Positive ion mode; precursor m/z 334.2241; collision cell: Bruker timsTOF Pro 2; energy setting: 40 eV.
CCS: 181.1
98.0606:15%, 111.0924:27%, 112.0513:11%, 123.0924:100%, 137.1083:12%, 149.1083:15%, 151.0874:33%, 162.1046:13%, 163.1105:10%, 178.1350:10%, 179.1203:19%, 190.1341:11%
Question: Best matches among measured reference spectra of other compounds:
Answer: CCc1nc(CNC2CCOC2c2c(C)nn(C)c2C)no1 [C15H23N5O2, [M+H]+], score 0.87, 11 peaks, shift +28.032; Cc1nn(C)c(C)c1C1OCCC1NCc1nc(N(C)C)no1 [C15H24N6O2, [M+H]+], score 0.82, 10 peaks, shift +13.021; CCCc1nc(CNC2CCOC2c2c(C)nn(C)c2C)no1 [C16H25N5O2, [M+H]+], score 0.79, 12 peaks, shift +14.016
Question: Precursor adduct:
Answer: [M+H]+
Question: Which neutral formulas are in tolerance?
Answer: C17H27N5O2 (+1.0 ppm), C12H27F4N5O (+5.0 ppm), C14H31N5O2S (-9.1 ppm); 12 CHNOPSFCl formulas within 10 ppm
Question: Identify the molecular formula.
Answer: C17H27N5O2
Question: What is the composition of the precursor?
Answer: C17H28N5O2+
Question: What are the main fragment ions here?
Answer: 179.1203 C10H15N2O+, 151.0874 C8H11N2O+, 123.0924 C7H11N2+, 111.0924 C6H11N2+, 98.0606 C5H8NO+
Question: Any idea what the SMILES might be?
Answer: C1COC(c2c(C)nn(C)c2C)C1NCc1noc(CC(C)C)n1
Question: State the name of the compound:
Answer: (2R,3S)-N-{[5-(2-methylpropyl)-1,2,4-oxadiazol-3-yl]methyl}-2-(1,3,5-trimethyl-1H-pyrazol-4-yl)oxolan-3-amine
